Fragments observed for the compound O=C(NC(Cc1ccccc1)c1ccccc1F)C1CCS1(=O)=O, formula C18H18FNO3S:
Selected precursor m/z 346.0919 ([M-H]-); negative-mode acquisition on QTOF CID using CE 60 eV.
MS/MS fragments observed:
- large: 63.9628, 78.9856, 91.0544, 105.0012, 195.0818
- medium: 75.0232, 95.0296, 105.0073, 116.0495, 118.0674, 193.0658, 220.0801
CCS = 178.3
